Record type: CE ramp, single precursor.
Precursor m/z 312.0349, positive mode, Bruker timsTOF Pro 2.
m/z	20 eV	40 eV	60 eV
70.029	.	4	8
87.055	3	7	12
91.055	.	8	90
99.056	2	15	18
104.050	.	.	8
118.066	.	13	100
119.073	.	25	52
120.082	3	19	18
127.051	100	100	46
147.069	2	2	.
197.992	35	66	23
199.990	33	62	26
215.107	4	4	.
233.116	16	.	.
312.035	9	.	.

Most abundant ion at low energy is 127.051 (C5H7N2O2+); at high energy it is 118.066 (C8H8N+).
Adduct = [M+H]+
Formula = C12H14BrN3O2
Smiles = c1cc(NCC(=O)N2CCNC2=O)c(Br)cc1C
Name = 1-{2-[(2-bromo-4-methylphenyl)amino]acetyl}imidazolidin-2-one
